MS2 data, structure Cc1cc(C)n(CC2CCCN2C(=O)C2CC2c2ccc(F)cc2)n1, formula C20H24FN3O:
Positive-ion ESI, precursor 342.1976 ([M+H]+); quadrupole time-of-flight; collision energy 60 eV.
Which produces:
> 30 %: 145.045 [C10H6F+] / 135.061 [C9H8F+] / 115.055 [C9H7+] / 84.081 [C5H10N+]
5–30 %: 109.045 [C7H6F+] / 133.045 [C9H6F+] / 163.056 [C10H8FO+] / 125.039 [C10H5+] / 173.051
≤ 5 %: 246.129 [C15H17FNO+] / 162.048 / 82.065 [C5H8N+]
